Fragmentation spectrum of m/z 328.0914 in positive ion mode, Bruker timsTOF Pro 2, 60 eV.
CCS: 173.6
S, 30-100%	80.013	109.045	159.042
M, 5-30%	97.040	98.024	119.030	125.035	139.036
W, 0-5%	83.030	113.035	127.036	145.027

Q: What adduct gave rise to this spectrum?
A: [M+H]+
Q: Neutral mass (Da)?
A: 327.0831
Q: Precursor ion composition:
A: C14H13F3N3O3+
Q: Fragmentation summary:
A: 159.042 C8H6F3+; 125.035 C5H5N2O2+; 109.045 C7H6F+
Q: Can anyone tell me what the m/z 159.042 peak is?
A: C8H6F3+
Q: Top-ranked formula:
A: C14H12F3N3O3
Q: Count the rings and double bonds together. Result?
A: 9
Q: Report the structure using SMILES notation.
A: O=C(Cn1[nH]c(=O)ccc1=O)NCc1cccc(C(F)(F)F)c1
